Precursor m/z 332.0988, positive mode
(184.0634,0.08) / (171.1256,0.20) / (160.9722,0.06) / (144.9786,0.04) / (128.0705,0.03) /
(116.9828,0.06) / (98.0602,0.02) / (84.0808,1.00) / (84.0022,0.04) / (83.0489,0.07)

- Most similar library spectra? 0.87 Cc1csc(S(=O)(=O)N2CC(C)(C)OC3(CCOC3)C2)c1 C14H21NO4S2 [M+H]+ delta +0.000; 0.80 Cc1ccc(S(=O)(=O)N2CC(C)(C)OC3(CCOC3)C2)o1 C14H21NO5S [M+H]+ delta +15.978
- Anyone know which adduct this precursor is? [M+H]+
- Which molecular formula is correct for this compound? C14H21NO4S2
- Which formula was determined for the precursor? C14H22NO4S2+
- Note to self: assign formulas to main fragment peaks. 171.1256 C9H17NO2+; 160.9722 C5H5O2S2+; 116.9828 C4H5S2+; 84.0808 C5H10N+; 83.0489 C5H7O+
- The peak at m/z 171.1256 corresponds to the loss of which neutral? C5H5O2S2
- SMILES: Cc1ccsc1S(=O)(=O)N1CC(C)(C)OC2(CCOC2)C1
- Instrument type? Bruker timsTOF Pro 2
- Collision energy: 40 eV
- Collision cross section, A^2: 172.0
